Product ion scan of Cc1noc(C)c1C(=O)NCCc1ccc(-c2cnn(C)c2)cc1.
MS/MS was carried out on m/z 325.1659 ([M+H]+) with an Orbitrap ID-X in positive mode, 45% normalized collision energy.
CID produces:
ProductMz:
43.0177 82.0284 124.0390 142.0496 144.0805 158.0962 172.0994 185.1073
intensity:
11 67 68 46 30 17 17 100
assignment:
[C2H3O+] [C4H4NO+] [C6H6NO2+] - - - [C11H12N2+] [C12H13N2+]
